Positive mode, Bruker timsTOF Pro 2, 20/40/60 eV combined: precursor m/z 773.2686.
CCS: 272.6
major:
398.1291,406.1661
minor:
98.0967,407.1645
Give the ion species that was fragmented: [2M+Na]+. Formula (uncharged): C22H21N3OS. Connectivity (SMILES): Cc1nc(C)c(C(=O)NCC(c2ccccc2)c2c[nH]c3ccccc23)s1.
